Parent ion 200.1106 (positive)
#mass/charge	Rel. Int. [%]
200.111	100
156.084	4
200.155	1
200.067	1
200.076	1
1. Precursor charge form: [M+H]+
2. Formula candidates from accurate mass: C10H17NOS (+1.2 ppm)
3. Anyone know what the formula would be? C10H17NOS
4. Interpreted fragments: 156.084 C8H14NS+
5. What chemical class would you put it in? Azaspirodecane derivatives
6. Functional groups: tertiary amine; thioether; piperidine
7. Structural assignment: CC1OC2(CS1)CN1CCC2CC1
8. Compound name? Cevimeline
9. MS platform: Orbitrap ID-X
10. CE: 20% (normalized)
